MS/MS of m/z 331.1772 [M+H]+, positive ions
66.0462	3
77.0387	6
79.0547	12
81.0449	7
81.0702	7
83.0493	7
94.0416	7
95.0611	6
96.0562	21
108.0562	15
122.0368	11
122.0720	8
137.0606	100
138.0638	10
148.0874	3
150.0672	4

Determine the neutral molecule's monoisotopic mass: 330.1692
Which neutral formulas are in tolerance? C17H22N4O3 (+2.2 ppm), C12H22F4N4O2 (+6.2 ppm), C16H26O7 (+6.3 ppm), C14H28F2O4S (+6.9 ppm), C14H23F5N2O (-9.5 ppm); 39 CHNOPSFCl formulas within 10 ppm
Predicted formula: C17H22N4O3
Formula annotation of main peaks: 137.0606 C8H9O2+, 122.0720 C6H8N3+, 108.0562 C5H6N3+, 96.0562 C4H6N3+, 79.0547 C6H7+
Which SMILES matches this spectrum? CCc1cc(C)c(C(=O)NC2CCOCC2Nc2ccncn2)o1
Instrument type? Bruker timsTOF Pro 2
CE: 60 eV
Collision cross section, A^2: 187.1
